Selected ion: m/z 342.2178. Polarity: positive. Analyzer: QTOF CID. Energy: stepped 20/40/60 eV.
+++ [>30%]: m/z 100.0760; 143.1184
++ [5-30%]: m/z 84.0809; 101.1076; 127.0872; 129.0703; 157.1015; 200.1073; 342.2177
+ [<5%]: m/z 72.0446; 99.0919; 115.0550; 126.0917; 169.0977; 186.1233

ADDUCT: [M+H]+
NEUTRAL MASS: 341.2103
PRECURSOR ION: C20H28N3O2+
FRAGMENTS: 143.1184 C7H15N2O+; 129.0703 C10H9+; 127.0872 C6H11N2O+; 101.1076 C5H13N2+; 100.0760 C5H10NO+
FORMULA: C20H27N3O2
RDBE: 9
GROUPS: amide; urea; benzene ring
SMILES: CC(=O)N1CCCN(C(=O)NCC2CC23CCc2ccccc23)CC1
